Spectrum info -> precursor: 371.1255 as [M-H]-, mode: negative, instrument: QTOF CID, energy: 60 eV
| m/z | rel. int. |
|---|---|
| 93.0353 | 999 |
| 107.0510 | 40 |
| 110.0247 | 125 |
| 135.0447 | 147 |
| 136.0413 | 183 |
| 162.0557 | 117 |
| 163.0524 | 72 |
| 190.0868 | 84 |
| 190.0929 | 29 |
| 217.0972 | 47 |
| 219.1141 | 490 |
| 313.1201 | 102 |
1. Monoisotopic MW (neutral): 372.1321
2. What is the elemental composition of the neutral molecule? C19H20N2O6
3. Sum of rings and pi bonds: 11
4. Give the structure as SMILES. O=C(O)COc1cccc(C(=O)NC2CCN(C(=O)c3ccoc3)CC2)c1
